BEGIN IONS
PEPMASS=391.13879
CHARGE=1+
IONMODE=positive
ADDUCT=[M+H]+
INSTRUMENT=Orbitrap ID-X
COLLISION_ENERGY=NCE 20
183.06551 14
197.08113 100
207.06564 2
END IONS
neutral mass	390.1315
fragments	197.08113 C10H13O4+, 183.06551 C9H11O4+
formula	C20H22O8
class	Isoflavonoids / Furanoisoflavonoids
smiles	COc1cc2c(c(OC)c1OC)OCC1c3cc(O)c(OC)c(OC)c3OC21
name	challenge-224
